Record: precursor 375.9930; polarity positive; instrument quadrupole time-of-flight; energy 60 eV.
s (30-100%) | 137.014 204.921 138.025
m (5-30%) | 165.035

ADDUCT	[M+H]+
FORMULA	C14H15BrClNO4
GROUPS	carboxylic acid; amide; benzene ring; morpholine; aryl chloride; aryl bromide
SMILES	O=C(O)C1CN(C(=O)CCc2cc(Cl)ccc2Br)CCO1
